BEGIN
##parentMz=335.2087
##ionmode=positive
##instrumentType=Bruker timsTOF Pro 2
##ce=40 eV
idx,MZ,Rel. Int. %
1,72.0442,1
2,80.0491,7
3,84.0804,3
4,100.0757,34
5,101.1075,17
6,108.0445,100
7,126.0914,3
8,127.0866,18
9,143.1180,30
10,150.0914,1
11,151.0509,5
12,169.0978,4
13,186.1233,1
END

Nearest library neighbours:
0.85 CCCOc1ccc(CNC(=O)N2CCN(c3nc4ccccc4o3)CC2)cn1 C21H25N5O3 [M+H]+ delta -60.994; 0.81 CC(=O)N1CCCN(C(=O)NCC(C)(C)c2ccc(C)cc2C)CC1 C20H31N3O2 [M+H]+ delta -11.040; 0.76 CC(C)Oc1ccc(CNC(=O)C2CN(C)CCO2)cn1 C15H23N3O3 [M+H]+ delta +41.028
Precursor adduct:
[M+H]+
Neutral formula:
C17H26N4O3
Which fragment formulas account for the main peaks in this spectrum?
143.1180 C7H15N2O+, 108.0445 C6H6NO+, 100.0757 C5H10NO+
Structure, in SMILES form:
CC(=O)N1CCCN(C(=O)NCc2cccnc2OC(C)C)CC1
